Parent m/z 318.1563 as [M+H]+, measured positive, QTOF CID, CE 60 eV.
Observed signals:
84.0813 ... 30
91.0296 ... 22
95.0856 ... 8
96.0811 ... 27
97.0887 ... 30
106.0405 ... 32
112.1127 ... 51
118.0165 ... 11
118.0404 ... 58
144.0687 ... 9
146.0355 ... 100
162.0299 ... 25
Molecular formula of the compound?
C15H19N5O3
Predicted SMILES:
CC(C)(O)C1CCCN1C(=O)c1ccnc2c(C(N)=O)cnn12
